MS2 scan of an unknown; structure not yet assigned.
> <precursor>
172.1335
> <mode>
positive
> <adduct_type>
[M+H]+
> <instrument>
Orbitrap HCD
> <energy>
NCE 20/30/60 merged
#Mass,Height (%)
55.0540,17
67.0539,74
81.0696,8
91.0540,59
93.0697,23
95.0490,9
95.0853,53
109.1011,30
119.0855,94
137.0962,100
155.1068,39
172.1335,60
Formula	C9H17NO2
Name	3-(2-aminocyclohexyl)propanoic acid
Smiles	C1CCC(N)C(CCC(=O)O)C1
